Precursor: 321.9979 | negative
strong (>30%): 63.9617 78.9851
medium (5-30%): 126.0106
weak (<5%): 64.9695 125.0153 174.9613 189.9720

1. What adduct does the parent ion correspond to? [M-H]-
2. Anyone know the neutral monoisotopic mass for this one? 323.0053
3. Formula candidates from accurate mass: C11H14ClNO4S2 (-0.3 ppm), C11H7FN5O2PS (+3.0 ppm), C12H6F5NO2S (+3.8 ppm), C12H10ClN5S2 (-4.5 ppm); 43 CHNOPSFCl formulas within 5 ppm
4. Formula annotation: C11H14ClNO4S2
5. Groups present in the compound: sulfone, sulfonamide, benzene ring, aryl chloride
6. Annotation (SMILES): CC1(NS(=O)(=O)c2ccc(Cl)cc2)CCS(=O)(=O)C1
7. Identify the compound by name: 4-chloro-N-(3-methyl-1,1-dioxothiolan-3-yl)benzenesulfonamide
8. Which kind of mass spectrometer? Orbitrap ID-X
9. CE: NCE 60
